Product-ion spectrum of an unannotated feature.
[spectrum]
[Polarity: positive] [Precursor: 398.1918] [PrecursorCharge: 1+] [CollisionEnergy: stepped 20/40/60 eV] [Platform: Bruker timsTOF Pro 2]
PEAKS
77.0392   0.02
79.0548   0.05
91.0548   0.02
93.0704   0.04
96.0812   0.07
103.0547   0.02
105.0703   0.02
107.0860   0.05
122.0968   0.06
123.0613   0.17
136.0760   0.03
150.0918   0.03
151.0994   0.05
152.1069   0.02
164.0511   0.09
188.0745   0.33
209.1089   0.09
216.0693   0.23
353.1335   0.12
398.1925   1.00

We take [M+H]+, so the intact neutral weighs 398.1918 - 1.0073 = 397.1845 Da.
Elemental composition C19H28FN3O3S (+2.5 ppm, RDBE 7), picked from 81 formulas within 10 ppm.
Major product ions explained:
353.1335 C17H22FN2O3S+, loss of dimethylamine or ethylamine (C2H7N)
216.0693 C9H14NO3S+, loss of C10H15FN2
209.1089 C11H14FN2O+, loss of C8H15NO2S
188.0745 C8H14NO2S+, loss of C11H15FN2O
164.0511 C9H7FNO+, loss of C10H22N2O2S
123.0613 C8H8F+, loss of C11H21N3O3S
122.0968 C8H12N+, loss of C11H17FN2O3S
107.0860 C8H11+, loss of C11H18FN3O3S
96.0812 C6H10N+, loss of C13H19FN2O3S
Bond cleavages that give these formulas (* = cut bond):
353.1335 *Cc1cc(CNC(=O)N2CCCC3(CCS(=O)(=O)C3)C2)ccc1F
216.0693 *C(=O)N1CCCC2(CCS(=O)(=O)C2)C1
209.1089 *C(=O)NCc1ccc(F)c(CN(C)C)c1
188.0745 *N1CCCC2(CCS(=O)(=O)C2)C1
Correct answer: c1c(CNC(=O)N2CCCC3(CCS(=O)(=O)C3)C2)ccc(F)c1CN(C)C with formula C19H28FN3O3S
